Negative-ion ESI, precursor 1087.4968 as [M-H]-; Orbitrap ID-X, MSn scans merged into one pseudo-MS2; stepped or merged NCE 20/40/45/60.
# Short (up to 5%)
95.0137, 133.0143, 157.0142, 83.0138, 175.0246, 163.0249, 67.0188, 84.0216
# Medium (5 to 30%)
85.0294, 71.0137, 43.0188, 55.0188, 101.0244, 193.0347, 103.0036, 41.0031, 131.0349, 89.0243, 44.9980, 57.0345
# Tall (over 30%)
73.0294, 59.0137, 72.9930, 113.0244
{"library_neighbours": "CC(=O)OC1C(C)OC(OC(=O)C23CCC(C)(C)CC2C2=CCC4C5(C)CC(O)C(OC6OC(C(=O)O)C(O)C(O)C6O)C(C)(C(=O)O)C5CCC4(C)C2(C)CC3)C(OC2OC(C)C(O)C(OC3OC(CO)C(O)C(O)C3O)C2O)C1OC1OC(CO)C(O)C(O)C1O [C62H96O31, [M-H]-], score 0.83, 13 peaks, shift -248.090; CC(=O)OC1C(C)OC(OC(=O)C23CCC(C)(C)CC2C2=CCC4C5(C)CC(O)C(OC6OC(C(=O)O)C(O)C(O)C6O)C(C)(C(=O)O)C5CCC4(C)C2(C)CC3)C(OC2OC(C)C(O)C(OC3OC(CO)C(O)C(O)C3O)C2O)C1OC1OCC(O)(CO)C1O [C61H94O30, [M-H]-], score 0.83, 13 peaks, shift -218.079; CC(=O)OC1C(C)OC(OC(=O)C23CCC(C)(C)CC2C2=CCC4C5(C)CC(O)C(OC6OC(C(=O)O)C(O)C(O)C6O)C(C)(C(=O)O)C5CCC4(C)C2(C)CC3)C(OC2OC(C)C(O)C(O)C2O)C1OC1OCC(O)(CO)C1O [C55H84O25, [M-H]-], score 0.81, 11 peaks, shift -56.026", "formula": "C52H80O24", "fragments": "113.0244 C5H5O3-; 85.0294 C4H5O2-; 73.0294 C3H5O2-; 72.9930 C2HO3-; 71.0137 C3H3O2-; 59.0137 C2H3O2-; 55.0188 C3H3O-; 43.0188 C2H3O-", "class": "Lipids and lipid-like molecules > Prenol lipids > Terpene glycosides", "np_class": "Terpenoids; Triterpenoids", "name": "3-GluA-28-Xyl(1-4)Rha(1-2)Ara Medicagenic acid (NMR)", "smiles": "CC1OC(OC2C(OC(=O)C34CCC(C)(C)CC3C3=CCC5C6(C)CC(O)C(OC7OC(C(=O)O)C(O)C(O)C7O)C(C)(C(=O)O)C6CCC5(C)C3(C)CC4)OCC(O)C2O)C(O)C(O)C1OC1OCC(O)C(O)C1O", "main_genus": "Medicago"}
